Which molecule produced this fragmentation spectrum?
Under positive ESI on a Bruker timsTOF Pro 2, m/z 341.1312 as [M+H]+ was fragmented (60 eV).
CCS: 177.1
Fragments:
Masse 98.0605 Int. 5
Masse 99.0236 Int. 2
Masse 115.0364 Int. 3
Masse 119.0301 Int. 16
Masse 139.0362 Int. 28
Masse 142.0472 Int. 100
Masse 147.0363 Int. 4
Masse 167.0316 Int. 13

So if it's [M+H]+, the molecule itself is 341.1312 - 1.0073 = 340.1239 Da.
70 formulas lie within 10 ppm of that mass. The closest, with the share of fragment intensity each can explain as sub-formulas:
C11H16N8O5 -1.3 ppm, 100%
C16H18F2N2O4 +1.4 ppm, 100%
C13H19F3N2O5 -2.0 ppm, 100%
In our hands C16H18F2N2O4 and C11H16N8O5 covered the product ions equally; we went with C16H18F2N2O4 (+1.4 ppm, RDBE 8).
Proposed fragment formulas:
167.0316 C9H5F2O+, loss of C7H14N2O3
142.0472 C7H6F2N+, loss of C9H13NO4
139.0362 C8H5F2+, loss of C8H14N2O4
115.0364 C6H5F2+, loss of C10H14N2O4
98.0605 C5H8NO+, loss of C11H11F2NO3
Substructures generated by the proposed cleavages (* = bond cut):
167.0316 *C(=O)CC(*)c1c(F)cccc1F
142.0472 *NC(*)c1c(F)cccc1F
139.0362 *CC(*)c1c(F)cccc1F
115.0364 *c1c(F)cccc1F
Compound: CC(=O)NC(CC(=O)N1CCC(C(=O)O)C1)c1c(F)cccc1F; Formula: C16H18F2N2O4
